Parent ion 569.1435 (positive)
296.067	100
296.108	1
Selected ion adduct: [2M+Na]+. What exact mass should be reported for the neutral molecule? 273.0768. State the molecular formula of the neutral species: C12H16ClNO4. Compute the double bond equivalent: 5. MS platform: Bruker timsTOF Pro 2. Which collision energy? 40 eV. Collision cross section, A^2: 228.1.
